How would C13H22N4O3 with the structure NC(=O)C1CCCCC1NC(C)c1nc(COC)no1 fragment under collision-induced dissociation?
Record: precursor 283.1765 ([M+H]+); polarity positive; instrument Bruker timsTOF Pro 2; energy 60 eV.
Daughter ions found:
67.0551|5% C5H7+,
70.0287|30% C3H4NO+,
77.0384|26% C6H5+,
79.0542|47% C6H7+,
81.0696|100% C6H9+,
82.0644|3%,
83.0848|4%,
91.0517|2%,
91.0545|7% C7H7+,
93.0702|15% C7H9+,
108.0826|3% C7H10N+,
109.0622|3%,
109.1029|3% C8H13+,
111.0793|2%,
124.1129|32% C8H14N+,
152.1050|2%
